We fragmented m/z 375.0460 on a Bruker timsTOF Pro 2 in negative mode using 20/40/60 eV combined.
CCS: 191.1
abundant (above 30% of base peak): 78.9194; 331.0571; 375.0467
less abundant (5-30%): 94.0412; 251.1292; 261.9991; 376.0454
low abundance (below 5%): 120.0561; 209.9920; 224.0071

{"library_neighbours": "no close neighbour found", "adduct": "[M-H]-", "formula": "C16H17BrN4O2", "rdbe": "10", "smiles": "O=C(O)c1ccc(CN2CCN(c3cnccn3)CC2)c(Br)c1"}
